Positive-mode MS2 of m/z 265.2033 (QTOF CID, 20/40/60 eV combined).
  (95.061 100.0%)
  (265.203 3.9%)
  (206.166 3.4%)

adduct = [M+H]+
formula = C14H24N4O
fragments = 206.166 C12H20N3+; 95.061 C5H7N2+
groups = amide, secondary amine, pyrazole
smiles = Cn1cc(CNC(CC(N)=O)C2CCCCC2)cn1
